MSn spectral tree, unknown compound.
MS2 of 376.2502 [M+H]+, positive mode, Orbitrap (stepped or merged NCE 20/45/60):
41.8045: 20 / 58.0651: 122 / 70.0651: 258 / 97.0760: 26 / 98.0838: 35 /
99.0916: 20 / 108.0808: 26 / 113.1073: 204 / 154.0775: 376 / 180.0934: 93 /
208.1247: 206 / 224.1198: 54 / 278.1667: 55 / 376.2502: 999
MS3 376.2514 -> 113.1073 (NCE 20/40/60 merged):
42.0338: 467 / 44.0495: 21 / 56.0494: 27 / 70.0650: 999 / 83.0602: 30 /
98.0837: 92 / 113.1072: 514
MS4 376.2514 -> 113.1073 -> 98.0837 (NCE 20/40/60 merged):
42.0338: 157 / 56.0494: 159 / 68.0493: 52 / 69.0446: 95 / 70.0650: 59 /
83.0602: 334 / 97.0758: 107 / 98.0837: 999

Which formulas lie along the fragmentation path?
C20H31FN5O+ -(C14H18FN3O)-> C6H13N2+ -(CH3)-> C5H10N2+
Formula: C20H30FN5O
Smiles: CCc1ncnc(N2CCC(OCC#CCN3CCN(C)CC3)CC2)c1F
